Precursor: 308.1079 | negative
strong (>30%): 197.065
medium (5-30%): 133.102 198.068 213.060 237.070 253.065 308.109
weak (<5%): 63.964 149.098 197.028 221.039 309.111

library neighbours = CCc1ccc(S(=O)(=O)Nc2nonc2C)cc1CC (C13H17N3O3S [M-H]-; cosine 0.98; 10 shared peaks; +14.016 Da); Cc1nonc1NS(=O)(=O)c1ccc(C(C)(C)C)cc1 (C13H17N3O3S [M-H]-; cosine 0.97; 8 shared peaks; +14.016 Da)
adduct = [M-H]-
candidate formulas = C12H13F2N7O (+0.7 ppm), C14H19N3O3S (+1.5 ppm), C15H12FN7 (+4.4 ppm); 38 CHNOPSFCl formulas within 10 ppm
formula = C14H19N3O3S
precursor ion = C14H18N3O3S-
groups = sulfonamide, benzene ring
smiles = CCc1nonc1NS(=O)(=O)c1ccc(C(C)(C)C)cc1
instrument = Bruker timsTOF Pro 2
collision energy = 20/40/60 eV combined
ccs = 177.8
